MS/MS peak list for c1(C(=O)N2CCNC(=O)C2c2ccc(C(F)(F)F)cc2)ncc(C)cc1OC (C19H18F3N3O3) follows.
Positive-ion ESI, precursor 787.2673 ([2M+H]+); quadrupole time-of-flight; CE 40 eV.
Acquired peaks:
    122.059 <11>
    150.056 <45>
    168.066 <8>
    394.137 <100>
